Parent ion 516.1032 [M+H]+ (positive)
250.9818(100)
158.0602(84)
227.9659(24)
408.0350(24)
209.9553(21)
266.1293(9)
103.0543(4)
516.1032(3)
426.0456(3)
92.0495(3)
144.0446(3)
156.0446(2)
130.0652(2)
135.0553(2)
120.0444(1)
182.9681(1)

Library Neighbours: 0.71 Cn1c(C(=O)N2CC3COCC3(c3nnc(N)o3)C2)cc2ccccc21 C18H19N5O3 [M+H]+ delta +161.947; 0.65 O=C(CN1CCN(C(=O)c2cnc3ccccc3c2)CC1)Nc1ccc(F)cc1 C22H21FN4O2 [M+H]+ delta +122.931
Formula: C26H22BrN5O2
Precursor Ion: C26H23BrN5O2+
Fragments: 408.0350 C20H15BrN3O2+, 266.1293 C16H16N3O+, 250.9818 C10H8BrN2O+, 158.0602 C10H8NO+
Rdbe: 18
Smiles: C#CCN(Cc1cc2c(=O)nc(C)[nH]c2cc1Br)c1ccc(C(=O)NCc2cccnc2)cc1
Instrument: Orbitrap ID-X
Collision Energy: merged NCE 20/30/60
